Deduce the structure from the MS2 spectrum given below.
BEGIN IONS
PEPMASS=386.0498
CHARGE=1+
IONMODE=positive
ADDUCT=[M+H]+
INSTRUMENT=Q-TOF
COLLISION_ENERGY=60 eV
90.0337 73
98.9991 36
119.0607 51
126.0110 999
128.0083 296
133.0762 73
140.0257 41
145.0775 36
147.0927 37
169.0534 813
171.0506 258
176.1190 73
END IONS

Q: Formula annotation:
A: C16H17Cl2N3O2S
Q: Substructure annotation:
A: tertiary amine; sulfonamide; benzene ring; pyridine; piperazine; aryl chloride
Q: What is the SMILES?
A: O=S(=O)(c1ccccc1Cl)N1CCN(Cc2ccncc2Cl)CC1
Q: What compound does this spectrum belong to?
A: 1-(2-chlorobenzenesulfonyl)-4-[(3-chloropyridin-4-yl)methyl]piperazine
